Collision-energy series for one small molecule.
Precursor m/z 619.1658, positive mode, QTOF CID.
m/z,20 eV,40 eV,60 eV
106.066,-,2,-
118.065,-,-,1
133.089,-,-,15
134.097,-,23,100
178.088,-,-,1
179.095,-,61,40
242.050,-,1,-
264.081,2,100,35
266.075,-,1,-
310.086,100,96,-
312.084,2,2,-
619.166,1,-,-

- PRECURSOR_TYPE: [2M+H]+
- Assigned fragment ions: 134.097 C9H12N+, 133.089 C9H11N+
- What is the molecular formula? C13H15N3O4S
- Annotated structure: CC(C)(C(=O)O)c1ccc(NS(=O)(=O)c2cnc[nH]2)cc1
- Name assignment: 2-[4-(1H-imidazole-4-sulfonamido)phenyl]-2-methylpropanoic acid
